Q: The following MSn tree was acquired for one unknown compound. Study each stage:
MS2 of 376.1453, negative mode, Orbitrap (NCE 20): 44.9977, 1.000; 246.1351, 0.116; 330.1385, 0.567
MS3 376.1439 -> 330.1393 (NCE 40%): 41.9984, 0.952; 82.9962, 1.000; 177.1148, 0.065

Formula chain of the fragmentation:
C17H22N5O3S- -(CH2O2)-> C16H20N5OS-
Q: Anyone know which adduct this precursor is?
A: [M+HCOO]-
Q: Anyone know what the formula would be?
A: C16H21N5OS
Q: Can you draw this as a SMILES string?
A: Cc1nc(NCCNC(=O)c2cccs2)cc(N2CCCC2)n1
